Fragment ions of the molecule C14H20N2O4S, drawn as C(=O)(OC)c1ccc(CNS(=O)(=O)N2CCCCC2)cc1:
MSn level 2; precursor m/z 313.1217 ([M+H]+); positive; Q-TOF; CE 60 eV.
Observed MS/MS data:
- Tall (over 30%): 121.065 [C8H9O+]
- Medium (5 to 30%): 149.060 [C9H9O2+] 118.042 [C8H6O+] 91.055 [C7H7+] 90.047 [C7H6+] 78.047 [C6H6+] 77.039 [C6H5+]
